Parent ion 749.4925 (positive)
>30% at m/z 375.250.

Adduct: [2M+H]+
Neutral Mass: 374.2430
Formula: C19H30N6O2
Fragments: 375.250 C19H31N6O2+
Instrument: Bruker timsTOF Pro 2
Collision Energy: 20 eV
Ccs: 287.6
